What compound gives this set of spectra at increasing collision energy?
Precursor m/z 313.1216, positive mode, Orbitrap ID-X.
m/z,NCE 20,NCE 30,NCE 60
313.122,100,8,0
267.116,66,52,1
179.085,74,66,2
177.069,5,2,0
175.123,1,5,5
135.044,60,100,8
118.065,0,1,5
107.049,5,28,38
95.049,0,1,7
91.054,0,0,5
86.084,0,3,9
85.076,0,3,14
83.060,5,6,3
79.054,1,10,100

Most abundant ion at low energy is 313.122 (C14H21N2O4S+); at high energy it is 79.054 (C6H7+).
1. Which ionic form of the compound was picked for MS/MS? [M+H]+
2. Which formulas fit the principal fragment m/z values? 267.116 C13H19N2O2S+, 179.085 C6H15N2O2S+, 135.044 C8H7O2+, 107.049 C7H7O+, 85.076 C4H9N2+, 79.054 C6H7+
3. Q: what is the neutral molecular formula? C14H20N2O4S
4. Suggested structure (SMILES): CCS(=O)(=O)N1CCN(C(C(=O)O)c2ccccc2)CC1
